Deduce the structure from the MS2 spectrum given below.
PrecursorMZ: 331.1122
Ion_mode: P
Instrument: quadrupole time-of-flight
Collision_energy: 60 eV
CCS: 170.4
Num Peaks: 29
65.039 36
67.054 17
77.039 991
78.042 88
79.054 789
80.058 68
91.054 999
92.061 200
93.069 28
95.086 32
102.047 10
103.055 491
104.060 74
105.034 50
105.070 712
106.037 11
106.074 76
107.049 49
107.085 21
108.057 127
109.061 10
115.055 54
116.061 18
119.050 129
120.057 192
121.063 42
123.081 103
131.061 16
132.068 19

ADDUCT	[M+H]+
DIAGNOSTIC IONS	77.039 = phenyl
FORMULA	C17H18N2O3S
RDBE	10
SMILES	COc1cc(C)c(C)cc1S(=O)(=O)n1c(C)nc2ccccc21
